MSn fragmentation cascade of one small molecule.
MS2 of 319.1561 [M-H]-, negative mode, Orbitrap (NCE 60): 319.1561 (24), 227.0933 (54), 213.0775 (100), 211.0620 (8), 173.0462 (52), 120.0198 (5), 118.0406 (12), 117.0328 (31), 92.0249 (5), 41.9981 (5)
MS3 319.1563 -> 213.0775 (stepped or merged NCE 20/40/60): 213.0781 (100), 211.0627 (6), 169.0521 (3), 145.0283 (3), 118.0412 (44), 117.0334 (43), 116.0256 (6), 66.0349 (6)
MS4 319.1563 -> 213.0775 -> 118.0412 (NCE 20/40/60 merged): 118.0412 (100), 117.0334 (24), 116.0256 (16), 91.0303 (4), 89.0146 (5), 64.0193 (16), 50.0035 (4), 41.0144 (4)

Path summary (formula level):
C19H19N4O- -(C8H10)-> C11H9N4O- -(C5H5NO)-> C6H4N3-
Q: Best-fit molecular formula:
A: C19H20N4O
Q: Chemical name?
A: 1-{3H-imidazo[4,5-b]pyridine-6-carbonyl}-3-methyl-4-phenylpiperidine
Q: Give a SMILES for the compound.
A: CC1CN(C(=O)c2cnc3nc[nH]c3c2)CCC1c1ccccc1
